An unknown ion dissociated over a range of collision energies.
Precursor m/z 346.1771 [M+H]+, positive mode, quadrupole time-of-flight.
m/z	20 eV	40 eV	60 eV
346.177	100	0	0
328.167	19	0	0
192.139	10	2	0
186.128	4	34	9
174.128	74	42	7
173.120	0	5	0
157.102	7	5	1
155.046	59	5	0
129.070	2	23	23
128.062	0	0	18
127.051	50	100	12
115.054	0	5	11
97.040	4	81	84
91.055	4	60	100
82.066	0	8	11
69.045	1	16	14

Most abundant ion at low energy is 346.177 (C18H24N3O4+); at high energy it is 91.055 (C7H7+).
Question: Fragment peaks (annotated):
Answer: 328.167 C18H22N3O3+, 192.139 C12H18NO+, 186.128 C13H16N+, 174.128 C12H16N+, 155.046 C6H7N2O3+, 129.070 C10H9+, 128.062 C10H8+, 127.051 C5H7N2O2+
Question: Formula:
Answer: C18H23N3O4
Question: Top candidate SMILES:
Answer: Cc1noc(COCC(=O)N2CCCC(CO)(c3ccccc3)C2)n1
Question: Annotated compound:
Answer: 1-[3-(hydroxymethyl)-3-phenylpiperidin-1-yl]-2-[(3-methyl-1,2,4-oxadiazol-5-yl)methoxy]ethan-1-one
